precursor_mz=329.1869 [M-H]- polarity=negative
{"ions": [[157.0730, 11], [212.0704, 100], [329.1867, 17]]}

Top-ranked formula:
C19H26N2O3
Peak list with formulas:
212.0704 C13H10NO2-
Which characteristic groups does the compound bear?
alcohol, methoxy, urea, benzene ring
Which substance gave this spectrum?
3-(2-hydroxypropyl)-1-[(6-methoxynaphthalen-2-yl)methyl]-3-(propan-2-yl)urea
Resolved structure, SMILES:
COc1ccc2cc(CNC(=O)N(CC(C)O)C(C)C)ccc2c1
Which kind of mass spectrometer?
Bruker timsTOF Pro 2
Which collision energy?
20 eV
Collision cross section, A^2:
189.8
